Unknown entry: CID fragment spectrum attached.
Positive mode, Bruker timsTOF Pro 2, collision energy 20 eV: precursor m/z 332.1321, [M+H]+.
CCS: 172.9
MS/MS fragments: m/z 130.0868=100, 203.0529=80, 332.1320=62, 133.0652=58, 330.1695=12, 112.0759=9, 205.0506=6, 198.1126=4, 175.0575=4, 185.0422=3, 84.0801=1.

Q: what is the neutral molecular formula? C18H21NO3S. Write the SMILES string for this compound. C1(C(=O)O)CCN(C(=O)CCCc2csc3ccccc23)CC1.
